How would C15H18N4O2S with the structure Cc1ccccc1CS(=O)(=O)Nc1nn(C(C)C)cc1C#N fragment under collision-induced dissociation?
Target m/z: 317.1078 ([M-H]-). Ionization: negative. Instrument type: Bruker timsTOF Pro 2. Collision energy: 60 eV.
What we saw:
[90.0103,100%] (C4N3-); [106.0416,42%]; [133.0524,33%] (C6H5N4-); [106.0284,14%]; [64.0070,6%]; [105.0468,3%] (C6H5N2-); [91.0208,2%]
CCS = 177.2
